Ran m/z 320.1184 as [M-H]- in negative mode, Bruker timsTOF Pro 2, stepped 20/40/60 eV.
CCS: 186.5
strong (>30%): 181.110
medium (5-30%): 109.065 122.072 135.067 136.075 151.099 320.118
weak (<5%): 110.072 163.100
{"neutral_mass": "321.1259", "precursor_ion": "C14H18N5O2S-", "fragments": "181.110 C8H13N4O-, 151.099 C7H11N4-, 135.067 C6H7N4-, 122.072 C6H8N3-, 110.072 C5H8N3-", "formula": "C14H19N5O2S", "rdbe": "8", "groups": "amide, morpholine, thiazole", "smiles": "CCc1n[nH]c(C2CN(C(=O)CCc3cscn3)CCO2)n1"}
